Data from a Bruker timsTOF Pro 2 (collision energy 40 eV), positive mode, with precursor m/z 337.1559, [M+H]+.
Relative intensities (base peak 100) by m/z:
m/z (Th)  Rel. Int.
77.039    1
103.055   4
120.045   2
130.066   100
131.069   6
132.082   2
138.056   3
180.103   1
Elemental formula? C20H20N2O3. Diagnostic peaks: 130.066 = indolylmethyl (quinolinium). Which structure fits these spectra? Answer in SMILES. CCCOC(=O)c1ccc(NC(=O)Cc2c[nH]c3ccccc23)cc1.
